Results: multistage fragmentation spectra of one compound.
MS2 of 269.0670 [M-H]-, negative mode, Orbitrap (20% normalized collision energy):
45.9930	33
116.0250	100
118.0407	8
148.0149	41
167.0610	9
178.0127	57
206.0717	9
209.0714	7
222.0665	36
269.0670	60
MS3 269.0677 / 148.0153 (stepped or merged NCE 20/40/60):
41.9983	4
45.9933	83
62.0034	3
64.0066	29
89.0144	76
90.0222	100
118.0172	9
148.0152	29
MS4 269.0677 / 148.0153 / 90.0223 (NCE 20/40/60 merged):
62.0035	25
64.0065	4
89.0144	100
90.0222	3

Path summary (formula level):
C13H9N4O3-, minus C7H7NO gives C6H2N3O2-, minus CNO2 gives C5H2N2-
Candidate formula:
C13H10N4O3
Structure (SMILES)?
O=[N+]([O-])c1ccc(NCc2ccccc2)c2nonc12
